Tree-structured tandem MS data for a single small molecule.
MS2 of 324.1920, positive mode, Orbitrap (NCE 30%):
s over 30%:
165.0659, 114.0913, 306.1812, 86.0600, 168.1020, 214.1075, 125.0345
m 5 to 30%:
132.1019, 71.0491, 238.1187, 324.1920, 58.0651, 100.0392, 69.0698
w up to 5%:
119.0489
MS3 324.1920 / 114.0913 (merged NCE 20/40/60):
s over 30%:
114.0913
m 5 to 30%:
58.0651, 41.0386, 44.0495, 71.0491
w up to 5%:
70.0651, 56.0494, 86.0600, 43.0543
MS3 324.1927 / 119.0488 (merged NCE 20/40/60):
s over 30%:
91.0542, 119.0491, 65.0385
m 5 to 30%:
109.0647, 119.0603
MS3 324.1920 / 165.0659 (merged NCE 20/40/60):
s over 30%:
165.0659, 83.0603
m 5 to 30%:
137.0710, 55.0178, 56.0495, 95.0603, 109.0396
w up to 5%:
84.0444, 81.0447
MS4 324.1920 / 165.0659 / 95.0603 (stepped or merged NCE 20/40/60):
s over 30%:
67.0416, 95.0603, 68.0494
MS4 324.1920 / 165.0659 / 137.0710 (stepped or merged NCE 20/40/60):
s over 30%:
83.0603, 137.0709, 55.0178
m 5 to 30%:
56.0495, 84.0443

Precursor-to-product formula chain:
C16H26N3O4+, minus C10H14N2O3 gives C6H12NO+
C16H26N3O4+, minus C8H17NO2 gives C8H9N2O2+, minus C3H2O2 gives C5H7N2+
C16H26N3O4+, minus C8H17NO2 gives C8H9N2O2+, minus CO gives C7H9N2O+
PRECURSOR_TYPE: [M+H]+
Suggest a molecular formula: C16H25N3O4
Proposed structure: O=C(CCc1nc(C2CCCC2)no1)N1CCOCC1CCO
